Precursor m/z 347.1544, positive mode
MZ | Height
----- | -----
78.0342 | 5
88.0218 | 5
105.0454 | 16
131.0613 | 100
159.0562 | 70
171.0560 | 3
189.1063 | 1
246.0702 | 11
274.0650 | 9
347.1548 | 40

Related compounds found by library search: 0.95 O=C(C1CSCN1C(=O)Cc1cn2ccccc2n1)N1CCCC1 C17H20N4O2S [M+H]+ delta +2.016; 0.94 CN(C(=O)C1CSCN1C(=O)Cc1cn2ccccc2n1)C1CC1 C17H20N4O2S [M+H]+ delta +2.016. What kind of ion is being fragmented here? [M+H]+. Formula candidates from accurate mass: C18H28Cl2O2 (+1.4 ppm), C9H24ClFN8OS (+1.4 ppm), C17H22N4O2S (+2.2 ppm), C13H26Cl2F2N4 (-9.1 ppm); 68 CHNOPSFCl formulas within 10 ppm. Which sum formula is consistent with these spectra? C17H22N4O2S. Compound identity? 3-(2-{imidazo[1,2-a]pyridin-2-yl}acetyl)-N-methyl-N-(propan-2-yl)-1,3-thiazolidine-4-carboxamide. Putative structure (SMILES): CC(C)N(C)C(=O)C1CSCN1C(=O)Cc1cn2ccccc2n1. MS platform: Bruker timsTOF Pro 2. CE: stepped 20/40/60 eV. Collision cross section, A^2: 179.7.
